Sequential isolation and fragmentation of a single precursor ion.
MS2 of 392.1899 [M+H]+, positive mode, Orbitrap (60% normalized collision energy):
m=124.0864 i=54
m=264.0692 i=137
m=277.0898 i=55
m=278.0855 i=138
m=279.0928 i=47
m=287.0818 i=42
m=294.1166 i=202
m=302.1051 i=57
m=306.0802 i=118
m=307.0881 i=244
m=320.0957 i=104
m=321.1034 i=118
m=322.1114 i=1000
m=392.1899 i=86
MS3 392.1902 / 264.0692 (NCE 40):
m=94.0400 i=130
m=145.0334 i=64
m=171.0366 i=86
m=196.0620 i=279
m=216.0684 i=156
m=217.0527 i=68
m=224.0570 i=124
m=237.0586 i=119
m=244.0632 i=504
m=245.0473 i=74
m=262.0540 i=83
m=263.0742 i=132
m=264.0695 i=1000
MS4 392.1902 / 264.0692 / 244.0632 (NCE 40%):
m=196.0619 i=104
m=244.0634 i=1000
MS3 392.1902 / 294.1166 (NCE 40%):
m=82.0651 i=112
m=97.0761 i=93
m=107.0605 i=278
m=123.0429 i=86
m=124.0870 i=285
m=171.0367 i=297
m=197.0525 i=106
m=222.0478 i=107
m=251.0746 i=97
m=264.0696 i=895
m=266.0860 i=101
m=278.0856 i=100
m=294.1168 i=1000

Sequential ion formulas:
C19H24F2N5O2+, minus C8H16O gives C11H8F2N5O+, minus FH gives C11H7FN5O+
C19H24F2N5O2+, minus C6H10O gives C13H14F2N5O+
{"formula": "C19H23F2N5O2", "name": "BI-D1870", "smiles": "CC(C)CCN1c2nc(Nc3cc(F)c(O)c(F)c3)ncc2N(C)C(=O)C1C"}
